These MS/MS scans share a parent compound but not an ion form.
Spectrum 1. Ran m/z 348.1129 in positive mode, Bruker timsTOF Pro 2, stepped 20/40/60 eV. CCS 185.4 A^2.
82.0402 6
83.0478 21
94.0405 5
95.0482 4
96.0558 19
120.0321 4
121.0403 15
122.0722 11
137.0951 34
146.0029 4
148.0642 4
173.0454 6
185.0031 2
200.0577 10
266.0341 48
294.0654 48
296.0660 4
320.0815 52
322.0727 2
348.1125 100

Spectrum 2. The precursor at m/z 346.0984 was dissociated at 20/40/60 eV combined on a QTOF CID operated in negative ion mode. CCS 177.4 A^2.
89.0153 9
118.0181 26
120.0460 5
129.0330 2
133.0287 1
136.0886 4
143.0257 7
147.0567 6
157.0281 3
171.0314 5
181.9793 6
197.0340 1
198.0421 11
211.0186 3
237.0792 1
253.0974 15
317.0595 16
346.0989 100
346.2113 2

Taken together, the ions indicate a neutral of 347.1056 from 348.1129 as [M+H]+, 347.1057 from 346.0984 as [M-H]-.
Provide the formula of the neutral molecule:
C15H17N5O3S
Key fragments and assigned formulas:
from the [M-H]- precursor, 317.0595 C13H11N5O3S-; 147.0567 C8H7N2O-; 136.0886 C7H10N3-; 89.0153 C5HN2-
Report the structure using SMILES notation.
CCc1noc2ncc(S(=O)(=O)Nc3ccnn3CC3CC3)cc12
